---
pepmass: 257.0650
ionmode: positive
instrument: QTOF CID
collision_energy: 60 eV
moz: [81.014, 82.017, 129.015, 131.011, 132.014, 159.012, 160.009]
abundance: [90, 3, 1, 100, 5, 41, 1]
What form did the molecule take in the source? [M+H]+
Which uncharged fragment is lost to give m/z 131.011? C4H6N4O
Top-ranked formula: C10H7F3N4O
From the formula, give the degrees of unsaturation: 8
Structure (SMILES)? Cc1nc(NC(=O)c2c(F)ccc(F)c2F)n[nH]1
